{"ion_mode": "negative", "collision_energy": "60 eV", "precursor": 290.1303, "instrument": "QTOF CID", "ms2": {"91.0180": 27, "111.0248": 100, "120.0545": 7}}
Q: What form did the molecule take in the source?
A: [M-H]-
Q: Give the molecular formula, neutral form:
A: C15H18FN3O2
Q: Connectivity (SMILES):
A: CCc1cc(C(=O)NC(C)COc2ccc(F)cc2)[nH]n1
Q: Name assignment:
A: 3-ethyl-N-[1-(4-fluorophenoxy)propan-2-yl]-1H-pyrazole-5-carboxamide
